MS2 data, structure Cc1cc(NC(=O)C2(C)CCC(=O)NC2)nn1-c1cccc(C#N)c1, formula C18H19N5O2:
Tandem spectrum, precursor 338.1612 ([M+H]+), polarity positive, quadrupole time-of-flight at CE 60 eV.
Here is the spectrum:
102.0344|0.15 <C7H4N+>
112.0766|0.17 <C6H10NO+>
128.0501|0.15
130.0661|0.16
142.0530|0.36
143.0605|0.38
155.0612|0.83 <C10H7N2+>
157.0643|0.26
158.0711|0.27 <C9H8N3+>
167.0484|0.19
182.0717|0.42 <C11H8N3+>
199.0985|1.00 <C11H11N4+>
209.0827|0.67 <C12H9N4+>
225.0779|0.22 <C12H9N4O+>
235.0981|0.14 <C14H11N4+>
249.1143|0.13 <C15H13N4+>
CCS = 191.4
